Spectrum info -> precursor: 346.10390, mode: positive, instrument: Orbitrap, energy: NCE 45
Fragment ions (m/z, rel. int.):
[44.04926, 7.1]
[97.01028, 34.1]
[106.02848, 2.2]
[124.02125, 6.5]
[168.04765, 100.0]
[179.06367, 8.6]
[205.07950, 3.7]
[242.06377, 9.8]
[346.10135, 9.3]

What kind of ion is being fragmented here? [M+H]+
Formula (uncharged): C17H19N3OS2
Does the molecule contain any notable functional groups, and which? amide, thiophene, pyrazole
Top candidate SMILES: Cc1nn(CCNC(=O)Cc2ccsc2)c(C)c1-c1cccs1
